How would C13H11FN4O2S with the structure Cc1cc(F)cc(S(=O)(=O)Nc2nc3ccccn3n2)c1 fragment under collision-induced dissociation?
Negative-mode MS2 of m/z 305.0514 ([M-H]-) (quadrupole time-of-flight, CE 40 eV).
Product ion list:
+++ (over 30%) | 109.046, 133.052, 173.008
++ (5 to 30%) | 89.039, 118.041, 125.041, 132.045, 149.052, 305.051
+ (up to 5%) | 241.091
Collision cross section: 168.3
